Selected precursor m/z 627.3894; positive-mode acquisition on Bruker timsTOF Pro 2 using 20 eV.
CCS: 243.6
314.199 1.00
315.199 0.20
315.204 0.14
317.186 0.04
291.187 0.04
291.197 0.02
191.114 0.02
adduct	[2M+H]+
formula	C17H23N5O
